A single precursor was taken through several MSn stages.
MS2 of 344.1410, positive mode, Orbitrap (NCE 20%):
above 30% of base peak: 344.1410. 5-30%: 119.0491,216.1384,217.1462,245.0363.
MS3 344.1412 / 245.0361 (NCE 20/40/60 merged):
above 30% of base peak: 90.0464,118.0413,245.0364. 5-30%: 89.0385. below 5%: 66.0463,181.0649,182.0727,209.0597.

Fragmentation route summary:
C20H23ClNO2+, minus C6H13N gives C14H10ClO2+
Ion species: [M+H]+
What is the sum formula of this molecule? C20H22ClNO2
Resolved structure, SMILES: CC1CCCCN1C(=O)c1cccc(COc2ccccc2Cl)c1
